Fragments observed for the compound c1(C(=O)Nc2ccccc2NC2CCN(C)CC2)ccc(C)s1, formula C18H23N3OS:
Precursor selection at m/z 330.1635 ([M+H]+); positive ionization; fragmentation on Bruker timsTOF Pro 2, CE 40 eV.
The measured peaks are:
70.0655 = 15;
96.0814 = 3;
98.0967 = 100;
125.0061 = 9
Ion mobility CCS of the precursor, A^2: 177.2
